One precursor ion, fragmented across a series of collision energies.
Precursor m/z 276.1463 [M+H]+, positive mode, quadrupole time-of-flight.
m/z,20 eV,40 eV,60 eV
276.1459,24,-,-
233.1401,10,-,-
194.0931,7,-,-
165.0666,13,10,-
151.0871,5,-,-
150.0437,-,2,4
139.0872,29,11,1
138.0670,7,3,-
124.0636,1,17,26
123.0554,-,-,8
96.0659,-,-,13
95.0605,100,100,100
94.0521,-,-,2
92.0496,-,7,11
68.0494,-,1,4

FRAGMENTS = 165.0666 C8H9N2O2+, 139.0872 C7H11N2O+, 95.0605 C5H7N2+, 92.0496 C6H6N+
FORMULA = C13H17N5O2
SMILES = COc1ccc(C)nc1NC(=O)NCc1ccnn1C
